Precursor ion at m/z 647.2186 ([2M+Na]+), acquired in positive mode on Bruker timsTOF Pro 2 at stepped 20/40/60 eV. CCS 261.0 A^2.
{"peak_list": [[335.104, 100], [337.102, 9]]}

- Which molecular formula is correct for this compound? C14H20N2O4S
